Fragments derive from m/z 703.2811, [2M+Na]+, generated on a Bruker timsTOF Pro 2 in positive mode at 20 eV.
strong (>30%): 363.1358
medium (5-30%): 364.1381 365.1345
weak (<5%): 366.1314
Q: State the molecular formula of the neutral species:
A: C16H24N2O4S
